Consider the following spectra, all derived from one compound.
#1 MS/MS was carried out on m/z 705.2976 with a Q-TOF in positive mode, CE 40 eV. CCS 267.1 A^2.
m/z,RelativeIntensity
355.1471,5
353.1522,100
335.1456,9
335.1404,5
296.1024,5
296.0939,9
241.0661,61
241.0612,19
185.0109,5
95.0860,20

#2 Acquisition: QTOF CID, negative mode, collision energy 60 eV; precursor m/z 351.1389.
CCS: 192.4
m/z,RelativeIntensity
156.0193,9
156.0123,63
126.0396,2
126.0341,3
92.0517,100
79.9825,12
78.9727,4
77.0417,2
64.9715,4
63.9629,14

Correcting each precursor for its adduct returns 352.1452 from 705.2976 as [2M+H]+; 352.1462 from 351.1389 as [M-H]-.
Q: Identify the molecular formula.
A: C17H24N2O4S
Q: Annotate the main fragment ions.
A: from the [2M+H]+ precursor, 353.1522 C17H25N2O4S+, 296.0939 C14H18NO4S+, 95.0860 C7H11+
Q: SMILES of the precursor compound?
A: C=CCNC(=O)c1cccc(S(=O)(=O)NC2CCC(CO)CC2)c1
